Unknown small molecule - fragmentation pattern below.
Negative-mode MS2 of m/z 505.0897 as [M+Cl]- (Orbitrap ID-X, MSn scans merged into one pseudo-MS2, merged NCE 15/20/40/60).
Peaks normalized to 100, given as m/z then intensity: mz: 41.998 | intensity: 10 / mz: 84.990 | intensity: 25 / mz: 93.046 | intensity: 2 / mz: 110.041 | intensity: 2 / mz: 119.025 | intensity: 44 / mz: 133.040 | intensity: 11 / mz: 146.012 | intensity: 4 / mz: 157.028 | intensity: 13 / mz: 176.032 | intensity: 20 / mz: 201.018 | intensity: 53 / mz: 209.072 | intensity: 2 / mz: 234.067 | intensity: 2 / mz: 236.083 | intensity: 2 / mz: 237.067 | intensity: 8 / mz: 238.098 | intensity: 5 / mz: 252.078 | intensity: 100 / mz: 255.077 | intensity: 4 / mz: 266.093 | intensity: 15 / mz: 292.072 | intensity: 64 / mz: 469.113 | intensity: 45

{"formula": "C23H17F3N4O4", "smiles": "O=C(Cn1c(=O)n(Cc2ccccc2)c(=O)c2ncccc21)Nc1ccc(OC(F)(F)F)cc1", "name": "2-{3-benzyl-2,4-dioxo-1H,2H,3H,4H-pyrido[3,2-d]pyrimidin-1-yl}-N-[4-(trifluoromethoxy)phenyl]acetamide"}
